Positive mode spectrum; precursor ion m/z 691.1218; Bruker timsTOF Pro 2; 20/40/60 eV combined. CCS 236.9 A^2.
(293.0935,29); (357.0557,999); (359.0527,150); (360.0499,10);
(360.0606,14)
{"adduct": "[2M+Na]+", "neutral_mass": "334.0657", "formula": "C12H18N2O5S2", "precursor_ion": "C24H36N4NaO10S4+"}
